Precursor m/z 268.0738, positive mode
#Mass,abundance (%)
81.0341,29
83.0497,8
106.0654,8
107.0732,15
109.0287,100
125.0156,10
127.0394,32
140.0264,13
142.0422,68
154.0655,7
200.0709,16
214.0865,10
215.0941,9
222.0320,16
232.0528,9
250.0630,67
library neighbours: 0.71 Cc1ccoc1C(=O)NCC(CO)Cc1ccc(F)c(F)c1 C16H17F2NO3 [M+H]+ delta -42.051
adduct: [M+H]+
neutral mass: 267.0662
formula: C13H14ClNO3
neutral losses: H2O (water) to 250.0630
smiles: Cc1ccc(NC(=O)C2(C(=O)O)CC2C)cc1Cl
instrument: Bruker timsTOF Pro 2
collision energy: 20/40/60 eV combined
ccs: 161.9
